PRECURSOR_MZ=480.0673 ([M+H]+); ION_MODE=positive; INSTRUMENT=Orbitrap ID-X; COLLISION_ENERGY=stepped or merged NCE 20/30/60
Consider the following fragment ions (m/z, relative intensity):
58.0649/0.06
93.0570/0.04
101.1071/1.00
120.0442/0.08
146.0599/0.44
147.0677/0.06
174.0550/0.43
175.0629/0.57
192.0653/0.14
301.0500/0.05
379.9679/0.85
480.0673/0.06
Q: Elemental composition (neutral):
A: C21H23BrClN3O3
Q: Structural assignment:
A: C(C)(Oc1ccc(Cl)cc1Br)C(=O)Nc1ccccc1C(=O)N1CCN(C)CC1
